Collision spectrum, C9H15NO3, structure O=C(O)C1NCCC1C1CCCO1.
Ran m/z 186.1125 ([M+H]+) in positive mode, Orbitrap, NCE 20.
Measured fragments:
S, over 30%	140.107 186.112
M, 5 to 30%	70.065 71.049
W, up to 5%	158.117
